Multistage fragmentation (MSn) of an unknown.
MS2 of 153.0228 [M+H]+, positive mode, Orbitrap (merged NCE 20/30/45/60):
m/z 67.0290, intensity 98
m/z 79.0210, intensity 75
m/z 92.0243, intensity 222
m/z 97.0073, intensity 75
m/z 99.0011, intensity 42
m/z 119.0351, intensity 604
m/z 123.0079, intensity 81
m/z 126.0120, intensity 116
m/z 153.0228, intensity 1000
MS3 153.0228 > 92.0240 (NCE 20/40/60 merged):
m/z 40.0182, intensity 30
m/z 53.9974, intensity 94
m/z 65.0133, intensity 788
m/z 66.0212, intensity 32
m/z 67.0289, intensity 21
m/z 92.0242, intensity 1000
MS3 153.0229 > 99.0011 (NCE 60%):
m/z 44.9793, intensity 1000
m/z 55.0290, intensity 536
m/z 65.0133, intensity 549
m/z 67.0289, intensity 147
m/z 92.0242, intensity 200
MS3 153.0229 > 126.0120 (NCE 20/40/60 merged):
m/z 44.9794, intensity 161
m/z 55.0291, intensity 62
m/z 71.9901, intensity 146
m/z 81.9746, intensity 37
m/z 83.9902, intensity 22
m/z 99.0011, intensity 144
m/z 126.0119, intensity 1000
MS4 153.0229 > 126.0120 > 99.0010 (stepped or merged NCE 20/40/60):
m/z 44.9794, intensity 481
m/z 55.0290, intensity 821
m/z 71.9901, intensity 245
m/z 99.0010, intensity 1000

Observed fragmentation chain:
C5H5N4S+ -(CH3NS)-> C4H2N3+
C5H5N4S+ -(C2H2N2)-> C3H3N2S+
C5H5N4S+ -(CHN)-> C4H4N3S+ -(CHN)-> C3H3N2S+
formula	C5H4N4S
name	mercaptopurine
smiles	Sc1ncnc2nc[nH]c12
